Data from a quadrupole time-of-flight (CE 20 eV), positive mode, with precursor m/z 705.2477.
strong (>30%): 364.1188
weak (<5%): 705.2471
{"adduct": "[2M+Na]+", "neutral_mass": "341.1288", "formula": "C17H16FN5O2"}
